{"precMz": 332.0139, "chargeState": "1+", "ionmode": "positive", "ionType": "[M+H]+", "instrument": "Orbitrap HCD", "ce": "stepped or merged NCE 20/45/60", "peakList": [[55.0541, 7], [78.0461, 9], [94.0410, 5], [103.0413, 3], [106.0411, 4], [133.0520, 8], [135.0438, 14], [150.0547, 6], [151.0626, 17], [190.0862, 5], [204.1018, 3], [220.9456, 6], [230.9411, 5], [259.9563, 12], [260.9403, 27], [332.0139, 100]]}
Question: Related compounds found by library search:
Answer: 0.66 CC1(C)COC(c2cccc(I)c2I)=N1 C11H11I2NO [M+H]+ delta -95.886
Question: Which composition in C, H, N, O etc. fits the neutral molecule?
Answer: C12H14INO2
Question: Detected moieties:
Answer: methoxy; benzene ring
Question: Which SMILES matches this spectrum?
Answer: COc1cccc(C2=NC(C)(C)CO2)c1I
Question: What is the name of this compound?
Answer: 2-(2-iodo-3-methoxyphenyl)-4,4-dimethyl-4,5-dihydro-1,3-oxazole
